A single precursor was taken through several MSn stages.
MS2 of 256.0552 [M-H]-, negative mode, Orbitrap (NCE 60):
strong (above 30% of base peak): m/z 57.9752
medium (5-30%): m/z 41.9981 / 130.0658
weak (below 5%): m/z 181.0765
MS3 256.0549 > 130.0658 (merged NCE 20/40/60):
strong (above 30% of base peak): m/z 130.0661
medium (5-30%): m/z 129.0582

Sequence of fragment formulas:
C13H10N3OS- -(C4H2N2OS)-> C9H8N-
Composition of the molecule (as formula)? C13H11N3OS. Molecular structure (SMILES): CC1=Nc2ccccc2C1=Cc1[nH]c(=S)[nH]c1O. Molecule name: PKG drug G1.
